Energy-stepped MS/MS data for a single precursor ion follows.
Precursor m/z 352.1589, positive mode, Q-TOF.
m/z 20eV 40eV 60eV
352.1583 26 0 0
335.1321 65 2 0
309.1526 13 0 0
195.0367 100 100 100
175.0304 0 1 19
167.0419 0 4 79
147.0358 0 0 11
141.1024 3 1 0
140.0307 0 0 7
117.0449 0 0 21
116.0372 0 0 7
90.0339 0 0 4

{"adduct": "[M+H]+", "fragments": "335.1321 C16H17F2N4O2+, 309.1526 C15H19F2N4O+, 195.0367 C9H5F2N2O+, 175.0304 C9H4FN2O+, 167.0419 C8H5F2N2+, 147.0358 C8H4FN2+, 117.0449 C7H5N2+", "formula": "C16H19F2N5O2", "smiles": "NC(=O)N1CCCC(CNC(=O)c2ccc3[nH]c(C(F)F)nc3c2)C1"}
